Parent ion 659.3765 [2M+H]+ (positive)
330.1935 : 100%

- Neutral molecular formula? C17H23N5O2
- Which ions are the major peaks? 330.1935 C17H24N5O2+
- Instrument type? Bruker timsTOF Pro 2
- Collision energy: 20 eV
- CCS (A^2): 247.3
